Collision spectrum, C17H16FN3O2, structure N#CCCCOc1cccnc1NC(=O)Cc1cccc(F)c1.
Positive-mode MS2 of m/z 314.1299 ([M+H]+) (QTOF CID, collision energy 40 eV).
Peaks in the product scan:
83.0306 2
93.0458 4
94.0295 7
105.0452 2 C6H5N2+
109.0456 49 C7H6F+
110.0483 32
111.0561 93
133.0403 6
137.0358 3 C6H5N2O2+
161.0717 14
178.0980 100 C9H12N3O+
229.0775 3 C13H10FN2O+
